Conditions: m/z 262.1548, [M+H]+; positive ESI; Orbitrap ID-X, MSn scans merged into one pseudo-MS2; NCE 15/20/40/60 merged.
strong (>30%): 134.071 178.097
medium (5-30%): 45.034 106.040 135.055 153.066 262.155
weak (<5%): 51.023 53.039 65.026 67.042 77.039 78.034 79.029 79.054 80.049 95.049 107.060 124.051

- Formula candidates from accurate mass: C14H19N3O2 (-0.8 ppm), C9H20ClN7 (+2.5 ppm), C7H19N9S (-3.4 ppm), C9H19F4N3O (+4.2 ppm)
- State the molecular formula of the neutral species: C14H19N3O2
- Precursor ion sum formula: C14H20N3O2+
- Write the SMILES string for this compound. O=C(c1n[nH]c2c1CCC2)N1CCOCC1C1CC1
